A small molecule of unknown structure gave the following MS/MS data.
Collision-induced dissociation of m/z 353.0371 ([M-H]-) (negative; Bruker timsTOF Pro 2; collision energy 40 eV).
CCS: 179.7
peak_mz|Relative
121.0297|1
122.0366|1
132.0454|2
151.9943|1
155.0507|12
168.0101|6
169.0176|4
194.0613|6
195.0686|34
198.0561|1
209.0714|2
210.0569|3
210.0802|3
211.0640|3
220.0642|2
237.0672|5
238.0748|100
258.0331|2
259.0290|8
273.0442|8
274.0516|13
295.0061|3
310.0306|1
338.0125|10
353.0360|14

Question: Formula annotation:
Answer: C15H15ClN2O4S
Question: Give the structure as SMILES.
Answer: COc1ccc(S(=O)(=O)Nc2ccc(C(N)=O)c(Cl)c2)c(C)c1
